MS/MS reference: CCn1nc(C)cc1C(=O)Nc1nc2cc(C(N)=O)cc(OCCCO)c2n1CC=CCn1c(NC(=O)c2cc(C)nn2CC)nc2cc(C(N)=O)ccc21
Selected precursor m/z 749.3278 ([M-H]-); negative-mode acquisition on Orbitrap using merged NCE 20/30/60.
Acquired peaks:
437.1928	9
385.1614	77
363.1554	6
326.1131	5
311.1250	100
311.0891	8
275.0780	9 <C12H11N4O4->
241.0727	5 <C12H9N4O2->
217.0362	18
216.0285	16
201.0413	91 <C9H5N4O2->
158.0354	6 <C8H4N3O->
